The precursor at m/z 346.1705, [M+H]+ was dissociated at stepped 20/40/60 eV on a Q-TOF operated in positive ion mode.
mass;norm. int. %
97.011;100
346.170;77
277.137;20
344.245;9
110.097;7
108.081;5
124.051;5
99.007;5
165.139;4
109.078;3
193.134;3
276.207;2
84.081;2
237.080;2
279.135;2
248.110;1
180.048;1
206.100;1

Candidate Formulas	C11H22F3N5O4 (+2.4 ppm), C17H23N5OS (+2.6 ppm), C10H24FN5O7 (-8.0 ppm), C14H19N9O2 (-8.5 ppm), C12H28ClN3O6 (-10.0 ppm); 46 CHNOPSFCl formulas within 10 ppm
Formula	C17H23N5OS
Fragments	277.137 C15H21N2OS+, 110.097 C7H12N+, 97.011 C5H5S+
Smiles	c1ncnn1CCC(=O)N(Cc1ccsc1)C1CC12CCNCC2
